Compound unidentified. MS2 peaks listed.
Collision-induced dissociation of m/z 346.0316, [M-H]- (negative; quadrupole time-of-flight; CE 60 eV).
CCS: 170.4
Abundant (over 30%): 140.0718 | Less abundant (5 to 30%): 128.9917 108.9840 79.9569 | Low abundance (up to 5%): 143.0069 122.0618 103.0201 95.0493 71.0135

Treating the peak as [M-H]- leaves a neutral of 346.0316 + 1.0073 = 347.0389 Da.
Candidates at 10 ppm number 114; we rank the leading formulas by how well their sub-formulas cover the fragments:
C12H11F2N3O5S +0.4 ppm, 100%
C14H15ClFNO4S -1.6 ppm, 100%
C16H14NO4PS +2.2 ppm, 100%
C15H13N3O3S2 -2.8 ppm, 100%
C9H12F3N3O6S -2.9 ppm, 100%
Both C14H15ClFNO4S and C15H13N3O3S2 account for the product ions equally. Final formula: C14H15ClFNO4S (-1.6 ppm, RDBE 7).
Observed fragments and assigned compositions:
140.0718 C7H10NO2-, loss of C7H4ClFO2S
128.9917 C6H3ClF-, loss of C8H11NO4S
108.9840 C6H2Cl-, loss of C8H12FNO4S
79.9569 O3S-, loss of C14H14ClFNO
Annotated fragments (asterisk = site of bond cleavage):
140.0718 *N1C2CCC1C(C(=O)O)C2
128.9917 *c1ccc(Cl)c(F)c1
108.9840 *c1ccc(Cl)c(*)c1
Answer: C14H15ClFNO4S, O=C(O)C1CC2CCC1N2S(=O)(=O)Cc1ccc(Cl)c(F)c1
